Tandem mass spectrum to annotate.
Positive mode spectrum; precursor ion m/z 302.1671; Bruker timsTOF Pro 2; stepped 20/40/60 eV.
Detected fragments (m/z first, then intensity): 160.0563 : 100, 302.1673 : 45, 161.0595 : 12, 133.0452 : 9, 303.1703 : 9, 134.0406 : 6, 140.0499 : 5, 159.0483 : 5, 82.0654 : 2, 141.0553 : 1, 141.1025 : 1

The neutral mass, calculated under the [M+H]+ assumption, is 302.1671 - 1.0073 = 301.1598 Da.
Got 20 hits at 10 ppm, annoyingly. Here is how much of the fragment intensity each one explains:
C17H20FN3O +2.6 ppm, 86%
C7H21F2N9S -3.5 ppm, 15%
C7H18F3N9O +3.9 ppm, 16%
C20H19N3 +6.4 ppm, 5%
C10H17F2N9 +7.7 ppm, 14%
Best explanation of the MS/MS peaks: C17H20FN3O (+2.6 ppm, RDBE 9).
Given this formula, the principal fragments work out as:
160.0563 C10H7FN+, loss of C7H14N2O
159.0483 C10H6FN+, loss of C7H15N2O
140.0499 C10H6N+, loss of C7H15FN2O
Each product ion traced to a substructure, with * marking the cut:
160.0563 *Cc1ccc(F)c2cccnc12
159.0483 *Cc1ccc(F)c2cccnc12
140.0499 *Cc1ccc(*)c2cccnc12
Identified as NC(=O)CC1CCN(Cc2ccc(F)c3cccnc23)CC1 (molecular formula C17H20FN3O).
